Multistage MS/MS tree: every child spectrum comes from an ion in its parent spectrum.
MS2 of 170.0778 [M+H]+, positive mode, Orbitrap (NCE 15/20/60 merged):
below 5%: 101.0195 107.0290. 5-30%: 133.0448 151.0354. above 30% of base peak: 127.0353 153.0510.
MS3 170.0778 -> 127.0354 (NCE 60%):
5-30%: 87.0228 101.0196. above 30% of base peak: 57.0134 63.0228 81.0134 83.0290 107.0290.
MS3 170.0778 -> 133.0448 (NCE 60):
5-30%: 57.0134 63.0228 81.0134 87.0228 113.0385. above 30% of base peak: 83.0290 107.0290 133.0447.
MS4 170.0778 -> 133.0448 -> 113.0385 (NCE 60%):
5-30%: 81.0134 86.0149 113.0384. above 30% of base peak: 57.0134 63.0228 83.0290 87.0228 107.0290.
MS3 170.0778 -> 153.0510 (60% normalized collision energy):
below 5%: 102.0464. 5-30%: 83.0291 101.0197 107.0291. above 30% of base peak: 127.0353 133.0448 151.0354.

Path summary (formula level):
C9H10F2N+ -(C2H5N)-> C7H5F2+
C9H10F2N+ -(FH4N)-> C9H6F+ -(FH)-> C9H5+
C9H10F2N+ -(H3N)-> C9H7F2+
Question: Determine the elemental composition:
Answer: C9H9F2N
Question: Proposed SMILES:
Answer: NC1CC1c1ccc(F)c(F)c1
